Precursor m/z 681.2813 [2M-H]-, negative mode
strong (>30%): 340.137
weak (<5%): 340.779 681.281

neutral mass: 341.1439
formula: C17H21F2NO4
instrument: Bruker timsTOF Pro 2
collision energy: 20 eV
ccs: 251.7
